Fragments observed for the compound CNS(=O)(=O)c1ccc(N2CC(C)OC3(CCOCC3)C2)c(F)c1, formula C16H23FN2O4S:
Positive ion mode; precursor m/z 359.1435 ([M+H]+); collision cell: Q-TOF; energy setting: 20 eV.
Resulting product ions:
<mz_values>97.0654 232.0449 245.0763 263.0867 265.1480 341.1337 359.1444</mz_values>
<intensity_values>240 68 609 54 25 26 1000</intensity_values>
<annotation>"C6H9O+" "C9H11FNO3S+" "C10H14FN2O2S+" "C10H16FN2O3S+" "C15H20FNO2+" "C16H22FN2O3S+" "C16H24FN2O4S+"</annotation>
Ion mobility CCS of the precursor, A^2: 186.3
